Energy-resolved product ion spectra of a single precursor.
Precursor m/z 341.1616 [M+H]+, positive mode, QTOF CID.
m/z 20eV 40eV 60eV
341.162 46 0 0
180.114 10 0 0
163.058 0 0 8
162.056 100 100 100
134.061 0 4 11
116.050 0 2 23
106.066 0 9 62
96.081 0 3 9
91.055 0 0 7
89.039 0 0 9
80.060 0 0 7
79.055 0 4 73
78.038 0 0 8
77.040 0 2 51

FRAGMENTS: 162.056 C9H8NO2+, 134.061 C8H8NO+, 116.050 C8H6N+, 106.066 C7H8N+, 79.055 C6H7+, 77.040 C6H5+
FORMULA: C18H20N4O3
SMILES: Cc1nnc(C23CCC2CCN3C(=O)c2ccc(C3CC3)nc2O)o1
